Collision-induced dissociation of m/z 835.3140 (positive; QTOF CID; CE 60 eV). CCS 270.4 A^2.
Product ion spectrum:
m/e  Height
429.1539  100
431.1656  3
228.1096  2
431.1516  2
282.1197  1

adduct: [2M+Na]+
formula: C22H22N4O4
